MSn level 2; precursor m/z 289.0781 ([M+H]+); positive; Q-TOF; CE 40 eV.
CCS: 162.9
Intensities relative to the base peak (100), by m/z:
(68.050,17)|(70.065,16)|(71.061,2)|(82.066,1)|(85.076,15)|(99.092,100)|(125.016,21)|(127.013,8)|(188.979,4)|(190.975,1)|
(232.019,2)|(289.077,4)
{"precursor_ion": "C12H18ClN2O2S+", "fragments": "188.979 C7H6ClO2S+; 125.016 C7H6Cl+; 99.092 C5H11N2+; 85.076 C4H9N2+; 70.065 C4H8N+; 68.050 C4H6N+", "formula": "C12H17ClN2O2S", "rdbe": "5", "groups": "secondary amine, sulfonamide, benzene ring, aryl chloride", "smiles": "Cc1ccc(Cl)cc1S(=O)(=O)N1CCCNCC1"}
